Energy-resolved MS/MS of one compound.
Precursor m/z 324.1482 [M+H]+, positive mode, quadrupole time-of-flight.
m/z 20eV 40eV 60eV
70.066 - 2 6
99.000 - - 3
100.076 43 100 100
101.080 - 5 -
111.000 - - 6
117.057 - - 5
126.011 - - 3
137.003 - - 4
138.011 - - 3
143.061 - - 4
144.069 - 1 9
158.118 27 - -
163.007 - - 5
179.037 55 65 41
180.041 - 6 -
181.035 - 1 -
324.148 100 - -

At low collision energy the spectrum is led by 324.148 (C16H23ClN3O2+); at high energy, 100.076 (C5H10NO+) takes over.
Formula	C16H22ClN3O2
Smiles	COCCC1COCCN1Cc1nc2ccc(Cl)cc2n1C
